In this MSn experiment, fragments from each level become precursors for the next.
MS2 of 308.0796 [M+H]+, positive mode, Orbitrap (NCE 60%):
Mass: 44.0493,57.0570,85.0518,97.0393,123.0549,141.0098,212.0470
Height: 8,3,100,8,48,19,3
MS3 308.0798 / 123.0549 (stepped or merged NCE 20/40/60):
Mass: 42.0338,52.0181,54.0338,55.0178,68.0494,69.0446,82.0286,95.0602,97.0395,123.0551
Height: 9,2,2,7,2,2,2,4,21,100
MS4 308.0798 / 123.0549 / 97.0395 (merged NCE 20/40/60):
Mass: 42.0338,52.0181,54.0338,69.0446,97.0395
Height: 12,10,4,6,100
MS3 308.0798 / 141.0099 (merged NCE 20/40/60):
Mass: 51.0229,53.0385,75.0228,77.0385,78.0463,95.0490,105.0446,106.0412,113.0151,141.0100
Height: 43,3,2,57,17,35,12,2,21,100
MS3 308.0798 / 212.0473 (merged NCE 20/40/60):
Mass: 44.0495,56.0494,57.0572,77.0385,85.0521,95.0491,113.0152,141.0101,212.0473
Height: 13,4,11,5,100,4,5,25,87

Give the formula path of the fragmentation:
C14H15ClN3O3+, minus C8H8ClNO2 gives C6H7N2O+, minus C2H2 gives C4H5N2O+
C14H15ClN3O3+, minus C7H9N3O2 gives C7H6ClO+
C14H15ClN3O3+, minus C4H4N2O gives C10H11ClNO2+
1. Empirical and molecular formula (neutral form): C14H14ClN3O3
2. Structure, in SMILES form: c1(OCC(=O)NCCn2ncccc2=O)ccc(Cl)cc1
